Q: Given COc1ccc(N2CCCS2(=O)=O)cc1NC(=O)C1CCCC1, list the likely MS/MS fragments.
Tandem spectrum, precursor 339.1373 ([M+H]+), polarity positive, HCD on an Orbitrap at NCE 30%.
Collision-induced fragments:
69.069 : 100 [C5H9+]
97.064 : 21 [C6H9O+]
177.102 : 2 [C10H13N2O+]
243.080 : 87 [C10H15N2O3S+]
